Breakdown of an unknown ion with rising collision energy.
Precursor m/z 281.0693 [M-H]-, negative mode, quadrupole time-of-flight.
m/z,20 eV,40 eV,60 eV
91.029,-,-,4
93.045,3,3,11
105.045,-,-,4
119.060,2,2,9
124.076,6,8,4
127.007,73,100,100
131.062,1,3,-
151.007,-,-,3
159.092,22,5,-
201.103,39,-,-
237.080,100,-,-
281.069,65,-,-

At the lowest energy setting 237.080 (C12H14ClN2O-) is the base peak; at the highest, 127.007 (C5H4ClN2-) is.
Q: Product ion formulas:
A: 237.080 C12H14ClN2O-, 201.103 C12H13N2O-, 159.092 C10H11N2-, 127.007 C5H4ClN2-, 93.045 C5H5N2-
Q: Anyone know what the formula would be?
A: C13H15ClN2O3
Q: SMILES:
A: O=C(O)c1cnc(NC2CC(O)C23CCC3)c(Cl)c1
